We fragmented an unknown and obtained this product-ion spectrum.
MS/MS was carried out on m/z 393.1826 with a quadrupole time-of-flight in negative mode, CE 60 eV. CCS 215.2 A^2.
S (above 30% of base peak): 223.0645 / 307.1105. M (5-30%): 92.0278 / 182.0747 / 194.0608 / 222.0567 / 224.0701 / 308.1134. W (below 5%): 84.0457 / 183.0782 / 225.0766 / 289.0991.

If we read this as [M-H]-, the neutral should be 393.1826 + 1.0073 = 394.1899 Da.
We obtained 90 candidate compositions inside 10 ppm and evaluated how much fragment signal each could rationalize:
C23H26N2O4 +1.6 ppm, 92%
C21H31O5P -2.6 ppm, 82%
C21H23FN6O -4.7 ppm, 92%
Tied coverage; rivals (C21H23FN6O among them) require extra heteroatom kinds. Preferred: C23H26N2O4, +1.6 ppm, RDBE 12.
The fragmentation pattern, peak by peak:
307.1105 C18H15N2O3-, loss of C5H10O
223.0645 C14H9NO2-, loss of C9H16NO2
222.0567 C14H8NO2-, loss of C9H17NO2
194.0608 C13H8NO-, loss of C10H17NO3
92.0278 C6H4O-, loss of C17H21N2O3
Fragment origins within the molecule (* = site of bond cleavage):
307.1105 *Oc1ccc(C(=O)Nc2cccc(CN3CCCC3=O)c2)cc1
194.0608 *c1ccc(C(=O)Nc2cccc(*)c2)cc1
92.0278 *Oc1ccc(*)cc1
Result: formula C23H26N2O4, SMILES O=C(Nc1cccc(CN2CCCC2=O)c1)c1ccc(OCC2CCCO2)cc1
